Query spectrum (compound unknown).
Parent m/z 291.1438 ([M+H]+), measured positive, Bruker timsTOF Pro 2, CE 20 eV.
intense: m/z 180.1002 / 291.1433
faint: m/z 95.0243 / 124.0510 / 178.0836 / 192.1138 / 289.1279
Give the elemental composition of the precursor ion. C12H18F3N4O+. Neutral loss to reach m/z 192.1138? C2H4F3N. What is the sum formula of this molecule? C12H17F3N4O. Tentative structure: O=C(NCC1CCN(CC(F)(F)F)CC1)c1cc[nH]n1.
